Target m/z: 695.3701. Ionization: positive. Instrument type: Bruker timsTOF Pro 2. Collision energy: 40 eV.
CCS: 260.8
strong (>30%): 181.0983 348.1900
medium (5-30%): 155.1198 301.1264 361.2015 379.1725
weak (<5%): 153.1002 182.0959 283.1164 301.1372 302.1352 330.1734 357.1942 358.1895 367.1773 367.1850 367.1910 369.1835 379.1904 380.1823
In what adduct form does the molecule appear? [2M+H]+. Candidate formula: C16H24F3N3O2. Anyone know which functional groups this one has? lactam, urea, piperidine, trifluoromethyl. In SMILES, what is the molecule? CN1CC2C(CCCN2C(=O)NC(C2CCCC2)C(F)(F)F)C1=O.
